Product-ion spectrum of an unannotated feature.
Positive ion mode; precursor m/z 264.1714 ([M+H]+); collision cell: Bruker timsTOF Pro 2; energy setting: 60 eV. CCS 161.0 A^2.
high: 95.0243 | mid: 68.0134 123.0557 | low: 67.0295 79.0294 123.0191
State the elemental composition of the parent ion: C14H22N3O2+. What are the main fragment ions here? 123.0557 C6H7N2O+; 95.0243 C4H3N2O+; 68.0134 C3H2NO+. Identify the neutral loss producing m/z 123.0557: C8H15NO. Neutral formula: C14H21N3O2. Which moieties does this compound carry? amide. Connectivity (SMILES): CCOc1cnc(C(=O)N2CCCCC(C)C2)cn1. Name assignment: 1-(5-ethoxypyrazine-2-carbonyl)-3-methylazepane.
